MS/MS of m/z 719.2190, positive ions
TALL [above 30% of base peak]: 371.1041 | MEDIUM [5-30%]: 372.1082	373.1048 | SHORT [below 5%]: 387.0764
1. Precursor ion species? [2M+Na]+
2. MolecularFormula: C17H20N2O4S
3. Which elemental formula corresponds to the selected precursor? C34H40N4NaO8S2+
4. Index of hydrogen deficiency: 9
5. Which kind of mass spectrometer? Bruker timsTOF Pro 2
6. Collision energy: 20 eV
7. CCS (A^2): 273.0
